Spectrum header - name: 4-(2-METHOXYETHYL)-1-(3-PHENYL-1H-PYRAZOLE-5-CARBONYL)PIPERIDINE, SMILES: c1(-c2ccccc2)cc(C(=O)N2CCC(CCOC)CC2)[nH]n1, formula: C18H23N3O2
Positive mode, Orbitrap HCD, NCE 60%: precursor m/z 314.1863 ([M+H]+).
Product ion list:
           peak_mz  RelativeIntensity
-------------------------------------
            70.065                 12
           112.112                 11
           115.054                 11
           116.049                 20
           144.138                  5
           171.055                 47
           189.066                100
           190.110                 14
